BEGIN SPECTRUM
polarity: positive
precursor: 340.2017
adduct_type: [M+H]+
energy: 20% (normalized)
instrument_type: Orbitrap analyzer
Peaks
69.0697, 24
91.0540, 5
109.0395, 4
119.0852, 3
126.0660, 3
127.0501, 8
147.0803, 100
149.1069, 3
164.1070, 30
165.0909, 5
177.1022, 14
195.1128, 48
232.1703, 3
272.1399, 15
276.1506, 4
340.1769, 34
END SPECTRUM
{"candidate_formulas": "C20H25N3O2 (-0.7 ppm), C12H29N5O4S (+1.2 ppm), C12H27ClFN7O (-1.6 ppm); 13 CHNOPSFCl formulas within 5 ppm", "formula": "C20H25N3O2", "fragments": "276.1506 C18H18N3+, 272.1399 C15H18N3O2+, 177.1022 C10H13N2O+, 164.1070 C10H14NO+, 147.0803 C10H11O+, 109.0395 C5H5N2O+, 91.0540 C7H7+, 69.0697 C5H9+", "rdbe": "10", "smiles": "COc1ccc(C2(NC(=O)c3cc(C)n(C(C)C4CC4)n3)CC2)cc1", "name": "1-(1-cyclopropylethyl)-N-[1-(4-methoxyphenyl)cyclopropyl]-5-methyl-1H-pyrazole-3-carboxamide"}
